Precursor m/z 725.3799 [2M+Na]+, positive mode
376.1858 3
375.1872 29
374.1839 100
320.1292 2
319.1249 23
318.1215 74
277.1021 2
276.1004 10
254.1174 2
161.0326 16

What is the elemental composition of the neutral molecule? C21H25N3O2
Which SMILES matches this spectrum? CN(C(=O)CCCc1nc(C(C)(C)C)no1)c1cccc2ccccc12
Which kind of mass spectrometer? Bruker timsTOF Pro 2
CE: 60 eV
CCS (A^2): 277.2
